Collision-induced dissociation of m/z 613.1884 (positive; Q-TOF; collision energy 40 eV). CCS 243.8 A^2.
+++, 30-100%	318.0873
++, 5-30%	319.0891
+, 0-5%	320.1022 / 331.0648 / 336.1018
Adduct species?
[2M+Na]+
State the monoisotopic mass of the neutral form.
295.0991
Which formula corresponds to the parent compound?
C13H17N3O3S
